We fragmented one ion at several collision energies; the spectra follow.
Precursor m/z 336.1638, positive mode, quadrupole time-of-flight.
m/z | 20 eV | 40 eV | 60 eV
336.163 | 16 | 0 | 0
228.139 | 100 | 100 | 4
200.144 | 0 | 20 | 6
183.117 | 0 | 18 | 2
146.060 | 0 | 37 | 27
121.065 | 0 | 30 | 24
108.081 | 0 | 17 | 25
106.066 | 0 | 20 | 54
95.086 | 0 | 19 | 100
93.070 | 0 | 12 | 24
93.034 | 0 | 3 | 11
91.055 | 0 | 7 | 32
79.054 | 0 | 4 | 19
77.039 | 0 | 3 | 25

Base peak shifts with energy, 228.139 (C15H18NO+) first, then 95.086 (C7H11+) at the top of the ramp.
adduct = [M+H]+
formula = C18H25NO3S
smiles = COCCS(=O)Cc1cccc(NC(=O)C2CC3CCC2C3)c1
name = N-{3-[(2-methoxyethanesulfinyl)methyl]phenyl}bicyclo[2.2.1]heptane-2-carboxamide
